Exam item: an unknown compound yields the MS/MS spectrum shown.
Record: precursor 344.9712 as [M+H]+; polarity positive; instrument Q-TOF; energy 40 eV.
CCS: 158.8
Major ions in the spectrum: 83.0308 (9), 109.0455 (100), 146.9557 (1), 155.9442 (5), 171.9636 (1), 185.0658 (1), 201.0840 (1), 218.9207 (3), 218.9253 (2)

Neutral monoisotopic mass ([M+H]+): 344.9712 - 1.0073 = 343.9639 Da
Elemental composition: C12H10BrFN2O2S, +2.6 ppm, RDBE 8.
Fragment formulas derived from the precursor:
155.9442 C5H3BrN+, loss of C7H8FNO2S
109.0455 C7H6F+, loss of C5H5BrN2O2S; fluorobenzyl
Here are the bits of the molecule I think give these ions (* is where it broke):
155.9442 *c1ccc(Br)cn1
109.0455 *Cc1cccc(F)c1
The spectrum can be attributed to N-(5-bromopyridin-2-yl)-1-(3-fluorophenyl)methanesulfonamide, C12H10BrFN2O2S, c1cc(NS(=O)(=O)Cc2cccc(F)c2)ncc1Br.
